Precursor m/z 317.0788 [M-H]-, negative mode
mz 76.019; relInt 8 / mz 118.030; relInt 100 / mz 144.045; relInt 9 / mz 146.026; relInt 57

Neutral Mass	318.0852
Formula	C15H14N2O6
Groups	carboxylic acid, amide, benzene ring
Smiles	CC(NC(=O)c1ncoc1-c1ccc2c(c1)OCCO2)C(=O)O
Instrument	Bruker timsTOF Pro 2
Collision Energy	60 eV
Ccs	174.9
